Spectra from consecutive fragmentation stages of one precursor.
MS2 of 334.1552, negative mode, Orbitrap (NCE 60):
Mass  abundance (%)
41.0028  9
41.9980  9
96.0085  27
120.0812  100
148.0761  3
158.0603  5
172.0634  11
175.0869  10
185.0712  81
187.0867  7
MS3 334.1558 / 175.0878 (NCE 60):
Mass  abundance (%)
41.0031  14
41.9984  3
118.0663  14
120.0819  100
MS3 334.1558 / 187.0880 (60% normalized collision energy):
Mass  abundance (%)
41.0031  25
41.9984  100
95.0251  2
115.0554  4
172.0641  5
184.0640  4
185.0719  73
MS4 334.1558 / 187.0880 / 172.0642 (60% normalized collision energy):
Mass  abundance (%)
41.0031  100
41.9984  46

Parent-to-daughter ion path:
C20H20N3O2-, minus C10H9NO gives C10H11N2O-
C20H20N3O2-, minus C9H9NO gives C11H11N2O-, minus CH3 gives C10H8N2O-
{"adduct": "[M-H]-", "formula": "C20H21N3O2", "smiles": "Cc1ccc(-c2cc(=O)n(CC(=O)Nc3ccc(C)c(C)c3)[nH]2)cc1", "name": "N-(3,4-DIMETHYLPHENYL)-2-[3-(4-METHYLPHENYL)-5-OXO-2,5-DIHYDRO-1H-PYRAZOL-1-YL]ACETAMIDE"}
